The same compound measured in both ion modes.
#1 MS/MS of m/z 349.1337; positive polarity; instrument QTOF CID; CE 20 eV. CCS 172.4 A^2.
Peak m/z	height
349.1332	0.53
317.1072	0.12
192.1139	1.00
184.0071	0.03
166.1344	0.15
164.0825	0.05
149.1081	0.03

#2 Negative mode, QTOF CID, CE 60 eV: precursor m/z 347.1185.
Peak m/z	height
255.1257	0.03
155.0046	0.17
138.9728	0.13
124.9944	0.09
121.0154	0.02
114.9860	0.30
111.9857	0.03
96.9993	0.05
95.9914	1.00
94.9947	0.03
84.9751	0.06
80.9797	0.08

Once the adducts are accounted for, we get 348.1264 from 349.1337 as [M+H]+; 348.1258 from 347.1185 as [M-H]-.
1. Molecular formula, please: C16H20N4O3S
2. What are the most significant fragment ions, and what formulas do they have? from the [M-H]- precursor, 138.9728 C5HNO2S-; 96.9993 C4H3NS-; 95.9914 C4H2NS-; 94.9947 C5H3S-; 80.9797 C4HS-
3. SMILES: C1(c2ccnn2C)CCN(C(=O)Nc2cc(C(=O)OC)cs2)CC1
4. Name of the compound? methyl 5-{[4-(1-methyl-1H-pyrazol-5-yl)piperidine-1-carbonyl]amino}thiophene-3-carboxylate
